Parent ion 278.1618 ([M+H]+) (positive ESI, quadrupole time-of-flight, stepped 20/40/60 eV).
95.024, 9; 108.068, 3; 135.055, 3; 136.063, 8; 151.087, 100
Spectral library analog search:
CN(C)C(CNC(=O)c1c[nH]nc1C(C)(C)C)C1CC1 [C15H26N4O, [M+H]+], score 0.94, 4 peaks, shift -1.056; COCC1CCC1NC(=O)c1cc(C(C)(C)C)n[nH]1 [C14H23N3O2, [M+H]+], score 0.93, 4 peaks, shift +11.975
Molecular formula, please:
C13H19N5O2
Functional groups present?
amide, pyrazole
Elucidated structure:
Cc1nc(C(C)NC(=O)c2c[nH]nc2C(C)(C)C)no1
